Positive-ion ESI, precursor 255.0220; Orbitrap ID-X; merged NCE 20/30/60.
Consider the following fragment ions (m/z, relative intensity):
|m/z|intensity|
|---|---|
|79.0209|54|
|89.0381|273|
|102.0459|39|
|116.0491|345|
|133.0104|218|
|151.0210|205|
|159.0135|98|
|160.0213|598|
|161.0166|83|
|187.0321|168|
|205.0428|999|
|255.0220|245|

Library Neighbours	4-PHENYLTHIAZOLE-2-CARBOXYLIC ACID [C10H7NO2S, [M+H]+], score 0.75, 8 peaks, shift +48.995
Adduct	[M+H-H2O]+
Neutral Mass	272.0256
Formula	C13H8N2O3S
Groups	carboxylic acid; benzene ring; thiazole; pyrimidine
Smiles	O=C(O)c1cnc2scc(-c3ccccc3)n2c1=O
